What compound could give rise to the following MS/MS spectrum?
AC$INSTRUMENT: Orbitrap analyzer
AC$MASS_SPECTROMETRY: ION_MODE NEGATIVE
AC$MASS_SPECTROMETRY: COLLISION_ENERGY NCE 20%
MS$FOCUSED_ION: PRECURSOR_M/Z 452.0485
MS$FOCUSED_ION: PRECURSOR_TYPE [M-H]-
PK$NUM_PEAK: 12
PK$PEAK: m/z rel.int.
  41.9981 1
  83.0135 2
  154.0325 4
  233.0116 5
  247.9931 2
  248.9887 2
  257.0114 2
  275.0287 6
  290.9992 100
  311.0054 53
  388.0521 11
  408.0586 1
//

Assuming [M-H]-, what neutral mass results? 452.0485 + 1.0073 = 453.0558 Da.
Of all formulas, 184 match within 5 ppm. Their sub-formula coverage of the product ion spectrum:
C15H16ClN9O2S2 +0.2 ppm, 100%
C12H16F4N3O9P -0.6 ppm, 100%
C14H16N9O3PS2 +0.6 ppm, 100%
C19H17ClFN3O5S -0.8 ppm, 100%
Both C19H17ClFN3O5S and C15H16ClN9O2S2 account for the product ions equally. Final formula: C19H17ClFN3O5S (-0.8 ppm, RDBE 12).
Explaining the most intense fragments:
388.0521 C18H15ClN3O3S-, loss of CHFO2
290.9992 C13H8ClN2O2S-, loss of C6H8FNO3
233.0116 C11H6ClN2O2-, loss of C8H10FNO3S
154.0325 C7H8NOS-, loss of C12H8ClFN2O4
Answer: Flucloxacillin; C19H17ClFN3O5S; Cc1onc(-c2c(F)cccc2Cl)c1C(=O)NC1C(=O)N2C1SC(C)(C)C2C(=O)O
